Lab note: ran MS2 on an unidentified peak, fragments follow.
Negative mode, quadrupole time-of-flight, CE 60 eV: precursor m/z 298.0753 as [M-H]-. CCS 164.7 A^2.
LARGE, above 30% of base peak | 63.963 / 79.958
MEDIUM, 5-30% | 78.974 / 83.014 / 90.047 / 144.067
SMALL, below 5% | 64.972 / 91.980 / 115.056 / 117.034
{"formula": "C13H17NO5S", "smiles": "O=C(O)CC1CN(S(=O)(=O)Cc2ccccc2)CCO1"}
